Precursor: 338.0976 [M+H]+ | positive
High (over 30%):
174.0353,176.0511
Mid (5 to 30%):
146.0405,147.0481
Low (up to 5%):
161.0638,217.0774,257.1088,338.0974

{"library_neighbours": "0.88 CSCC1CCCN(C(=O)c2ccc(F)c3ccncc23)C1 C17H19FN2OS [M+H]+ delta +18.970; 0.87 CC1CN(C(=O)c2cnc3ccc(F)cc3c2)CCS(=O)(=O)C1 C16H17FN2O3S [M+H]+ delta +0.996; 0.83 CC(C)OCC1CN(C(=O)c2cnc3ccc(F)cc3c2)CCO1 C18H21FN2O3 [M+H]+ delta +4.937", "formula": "C15H16FN3O3S", "fragments": "176.0511 C10H7FNO+; 174.0353 C10H5FNO+; 146.0405 C9H5FN+", "groups": "amide; sulfonamide; benzene ring; pyridine; pyrrolidine; aryl fluoride", "smiles": "n1ccc2c(F)ccc(C(=O)N3CCC(CS(N)(=O)=O)C3)c2c1", "name": "[1-(5-fluoroisoquinoline-8-carbonyl)pyrrolidin-3-yl]methanesulfonamide", "instrument": "Bruker timsTOF Pro 2", "collision_energy": "40 eV", "ccs": "170.7"}
